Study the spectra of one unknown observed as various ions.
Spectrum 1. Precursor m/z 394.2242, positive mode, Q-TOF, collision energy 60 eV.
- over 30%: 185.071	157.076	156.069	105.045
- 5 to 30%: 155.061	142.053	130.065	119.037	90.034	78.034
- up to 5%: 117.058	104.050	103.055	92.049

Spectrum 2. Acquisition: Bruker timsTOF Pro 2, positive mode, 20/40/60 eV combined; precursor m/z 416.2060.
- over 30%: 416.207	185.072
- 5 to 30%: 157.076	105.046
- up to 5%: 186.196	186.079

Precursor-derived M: 393.2169 from 394.2242 as [M+H]+, 393.2168 from 416.2060 as [M+Na]+.
Neutral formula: C22H27N5O2
Which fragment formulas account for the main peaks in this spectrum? from the [M+H]+ precursor, 185.071 C11H9N2O+, 157.076 C10H9N2+, 156.069 C10H8N2+, 105.045 C6H5N2+, 78.034 C5H4N+
2D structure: CC(C)c1nc(C2CCCCCN2C(=O)c2nc(C3CC3)n3ccccc23)no1
